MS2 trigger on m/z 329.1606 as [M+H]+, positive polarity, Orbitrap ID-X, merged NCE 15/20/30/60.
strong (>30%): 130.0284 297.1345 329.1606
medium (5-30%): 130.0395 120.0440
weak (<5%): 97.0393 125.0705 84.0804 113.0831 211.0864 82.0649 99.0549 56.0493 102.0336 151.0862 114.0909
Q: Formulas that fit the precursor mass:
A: C15H22F2N4S (0.0 ppm), C17H20N4O3 (-0.7 ppm), C16H28Cl2F2 (-0.9 ppm), C14H21FN4O4 (-4.1 ppm); 23 CHNOPSFCl formulas within 5 ppm
Q: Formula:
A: C17H20N4O3
Q: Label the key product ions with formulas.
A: 297.1345 C16H17N4O2+, 130.0284 C8H4NO+, 125.0705 C6H9N2O+, 120.0440 C7H6NO+, 97.0393 C4H5N2O+, 84.0804 C5H10N+
Q: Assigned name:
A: 3-[(3aR,7aS)-1-(2-methoxyethyl)-2-oxo-octahydro-1H-imidazo[4,5-c]pyridine-5-carbonyl]benzonitrile
Q: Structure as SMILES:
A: COCCN1C(=O)NC2CN(C(=O)c3cccc(C#N)c3)CCC21
